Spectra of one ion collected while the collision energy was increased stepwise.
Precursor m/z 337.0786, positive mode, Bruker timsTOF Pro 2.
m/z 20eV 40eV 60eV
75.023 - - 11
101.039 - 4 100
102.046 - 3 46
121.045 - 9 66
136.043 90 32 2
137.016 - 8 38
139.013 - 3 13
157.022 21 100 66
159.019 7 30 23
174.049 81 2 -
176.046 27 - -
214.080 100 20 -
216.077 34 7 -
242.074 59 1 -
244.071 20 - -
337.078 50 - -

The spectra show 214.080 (C11H14ClFN+) as the strongest signal at low energy, with 101.039 (C8H5+) taking its place at high energy.
Precursor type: [M+H]+
Which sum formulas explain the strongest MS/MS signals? 242.074 C12H14ClFNO+; 214.080 C11H14ClFN+; 174.049 C8H10ClFN+; 157.022 C8H7ClF+; 137.016 C8H6Cl+; 136.043 C4H10NO2S+; 121.045 C8H6F+; 102.046 C8H6+
Empirical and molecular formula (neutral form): C13H18ClFN2O3S
Structural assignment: CC(C)(NS(C)(=O)=O)C(=O)NCCc1ccc(F)cc1Cl
Annotated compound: N-[2-(2-chloro-4-fluorophenyl)ethyl]-2-methanesulfonamido-2-methylpropanamide
